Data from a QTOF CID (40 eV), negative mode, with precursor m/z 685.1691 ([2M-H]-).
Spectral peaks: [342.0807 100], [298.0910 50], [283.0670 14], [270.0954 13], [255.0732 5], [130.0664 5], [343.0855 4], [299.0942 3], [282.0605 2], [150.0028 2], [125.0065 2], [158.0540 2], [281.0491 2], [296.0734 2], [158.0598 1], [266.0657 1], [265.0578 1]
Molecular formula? C18H17NO4S. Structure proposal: CS(=O)c1ccc(C(=O)N2Cc3ccccc3CC2C(=O)O)cc1.
